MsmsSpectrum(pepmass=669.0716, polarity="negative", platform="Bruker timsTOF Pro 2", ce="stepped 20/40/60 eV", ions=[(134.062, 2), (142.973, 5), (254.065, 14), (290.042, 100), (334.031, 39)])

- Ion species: [2M-H]-
- Write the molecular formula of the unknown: C16H14ClNO3S
- For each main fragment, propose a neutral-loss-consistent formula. 334.031 C16H13ClNO3S-; 290.042 C15H13ClNOS-; 254.065 C15H12NOS-; 142.973 C6H4ClS-
- Assigned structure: O=C(O)Cc1cccc(C(=O)N2CCc3sc(Cl)cc3C2)c1
